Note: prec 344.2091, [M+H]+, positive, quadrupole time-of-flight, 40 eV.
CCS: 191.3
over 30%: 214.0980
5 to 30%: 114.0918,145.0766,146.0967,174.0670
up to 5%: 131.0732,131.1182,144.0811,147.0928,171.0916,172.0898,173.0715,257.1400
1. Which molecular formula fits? C18H25N5O2
2. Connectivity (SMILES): Cc1ccc(-n2nc(NC(=O)NCCN3CCOCC3)cc2C)cc1
